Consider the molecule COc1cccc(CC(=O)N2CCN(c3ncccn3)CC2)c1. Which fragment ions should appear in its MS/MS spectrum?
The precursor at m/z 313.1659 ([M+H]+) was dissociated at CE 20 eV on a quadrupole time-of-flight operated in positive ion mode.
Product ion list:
165.1141;1.000 | 313.1662;0.495 | 121.0652;0.122 | 122.0715;0.116
CCS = 168.5
